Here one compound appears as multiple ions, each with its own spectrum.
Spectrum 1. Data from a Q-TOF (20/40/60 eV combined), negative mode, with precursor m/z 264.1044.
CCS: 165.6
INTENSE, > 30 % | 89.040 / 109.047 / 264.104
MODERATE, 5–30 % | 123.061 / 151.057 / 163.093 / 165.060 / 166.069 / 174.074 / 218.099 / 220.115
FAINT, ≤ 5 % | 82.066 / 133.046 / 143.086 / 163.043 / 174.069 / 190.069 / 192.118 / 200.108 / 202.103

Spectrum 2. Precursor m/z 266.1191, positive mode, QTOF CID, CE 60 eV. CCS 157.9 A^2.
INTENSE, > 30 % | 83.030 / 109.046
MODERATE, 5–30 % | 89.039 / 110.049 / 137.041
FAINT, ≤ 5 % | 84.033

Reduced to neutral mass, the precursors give 265.1117 from 264.1044 as [M-H]-; 265.1118 from 266.1191 as [M+H]+.
Assigned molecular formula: C14H16FNO3
List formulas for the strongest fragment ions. from the [M-H]- precursor, 220.115 C13H15FNO-, 218.099 C13H13FNO-, 151.057 C9H8FO-, 109.047 C7H6F-, 89.040 C7H5-
Best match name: 2-[N-(cyclopropylmethyl)-1-(3-fluoro-4-methylphenyl)formamido]acetic acid
Output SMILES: Cc1ccc(C(=O)N(CC(=O)O)CC2CC2)cc1F
